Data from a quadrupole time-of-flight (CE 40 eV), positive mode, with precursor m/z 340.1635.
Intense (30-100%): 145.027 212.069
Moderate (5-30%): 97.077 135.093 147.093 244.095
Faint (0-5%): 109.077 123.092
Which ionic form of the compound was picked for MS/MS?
[M+H]+
Q: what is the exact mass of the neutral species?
339.1558
Which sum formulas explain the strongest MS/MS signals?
244.095 C12H13F3NO+, 212.069 C11H9F3N+, 145.027 C7H4F3+, 97.077 C5H9N2+
Precursor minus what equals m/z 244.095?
C5H8N2
Empirical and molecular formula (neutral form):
C17H20F3N3O
Compound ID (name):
2-[(2S,4R)-4-methoxy-1-[(2,4,5-trifluorophenyl)methyl]pyrrolidin-2-yl]-4,5-dimethyl-1H-imidazole
Annotation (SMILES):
COC1CC(c2nc(C)c(C)[nH]2)N(Cc2cc(F)c(F)cc2F)C1
